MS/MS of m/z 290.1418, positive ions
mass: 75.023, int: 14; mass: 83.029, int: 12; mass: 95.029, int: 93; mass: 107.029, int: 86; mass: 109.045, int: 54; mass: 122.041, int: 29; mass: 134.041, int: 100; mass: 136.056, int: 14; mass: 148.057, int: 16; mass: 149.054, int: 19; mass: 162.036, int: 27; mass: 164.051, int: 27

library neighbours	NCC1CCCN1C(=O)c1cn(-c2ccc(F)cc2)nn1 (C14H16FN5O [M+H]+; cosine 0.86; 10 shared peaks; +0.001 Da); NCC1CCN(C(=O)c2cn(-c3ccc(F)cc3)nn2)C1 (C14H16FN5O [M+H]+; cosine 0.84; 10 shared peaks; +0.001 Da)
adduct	[M+H]+
candidate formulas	C11H17F2N5O2 (-1.8 ppm), C14H16FN5O (+2.2 ppm), C13H20FNO5 (+6.8 ppm), C11H22F3NO2S (+7.6 ppm), C10H22ClF2N3O2 (-8.1 ppm); 21 CHNOPSFCl formulas within 10 ppm
formula	C14H16FN5O
diagnostic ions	109.045 = fluorobenzyl
smiles	CN(C(=O)c1cn(-c2ccc(F)cc2)nn1)C1CCNC1
name	1-(4-fluorophenyl)-N-methyl-N-(pyrrolidin-3-yl)-1H-1,2,3-triazole-4-carboxamide
instrument	Bruker timsTOF Pro 2
collision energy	60 eV
ccs	173.1
